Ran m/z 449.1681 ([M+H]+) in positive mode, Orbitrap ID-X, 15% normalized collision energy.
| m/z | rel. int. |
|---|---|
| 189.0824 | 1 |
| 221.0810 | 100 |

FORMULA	C23H23F3N2O4
RDBE	12
NAME	TG6-10-1
SMILES	COc1cc(C=CC(=O)NCCn2c(C(F)(F)F)cc3ccccc32)cc(OC)c1OC
